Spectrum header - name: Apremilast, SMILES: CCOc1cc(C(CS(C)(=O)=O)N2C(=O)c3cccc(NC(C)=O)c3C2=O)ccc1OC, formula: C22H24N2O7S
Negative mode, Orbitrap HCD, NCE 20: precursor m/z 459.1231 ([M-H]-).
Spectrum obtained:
{"data": {"51.0128": 2, "63.9625": [6, "O2S-"], "78.9860": [69, "CH3O2S-"], "202.0512": [17, "C11H8NO3-"], "203.0464": [67, "C10H7N2O3-"], "266.0482": [2, "C12H12NO4S-"], "379.1304": [4, "C21H19N2O5-"], "395.1620": 8, "441.1130": [6, "C22H21N2O6S-"], "459.1232": [100, "C22H23N2O7S-"]}}
